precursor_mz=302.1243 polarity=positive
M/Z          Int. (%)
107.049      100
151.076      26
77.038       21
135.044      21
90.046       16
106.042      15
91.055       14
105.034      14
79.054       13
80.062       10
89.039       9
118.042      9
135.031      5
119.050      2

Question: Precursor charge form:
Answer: [M+H]+
Question: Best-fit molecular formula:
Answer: C14H15N5O3
Question: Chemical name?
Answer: 6-{[(3,4-dimethoxyphenyl)methyl]amino}-1H,4H,7H-pyrazolo[3,4-d]pyrimidin-4-one
Question: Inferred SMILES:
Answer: COc1ccc(CNc2nc(=O)c3cn[nH]c3[nH]2)cc1OC
Question: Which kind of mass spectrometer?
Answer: Bruker timsTOF Pro 2
Question: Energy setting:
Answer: 60 eV
Question: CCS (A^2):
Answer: 169.9
